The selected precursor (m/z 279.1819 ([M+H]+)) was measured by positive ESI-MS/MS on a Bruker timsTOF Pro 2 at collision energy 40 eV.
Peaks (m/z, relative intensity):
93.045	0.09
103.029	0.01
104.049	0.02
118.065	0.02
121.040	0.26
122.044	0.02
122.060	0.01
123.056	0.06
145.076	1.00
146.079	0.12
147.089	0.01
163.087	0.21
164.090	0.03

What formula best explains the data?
C14H22N4O2
Elucidated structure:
CC(C)Nc1ncccc1C(=O)N(CC(N)=O)C(C)C
